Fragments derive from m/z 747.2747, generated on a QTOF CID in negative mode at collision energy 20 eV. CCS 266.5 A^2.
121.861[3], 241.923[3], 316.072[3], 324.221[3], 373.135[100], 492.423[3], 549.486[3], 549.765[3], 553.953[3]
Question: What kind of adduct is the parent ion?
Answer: [2M-H]-
Question: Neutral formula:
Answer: C18H22N4O3S
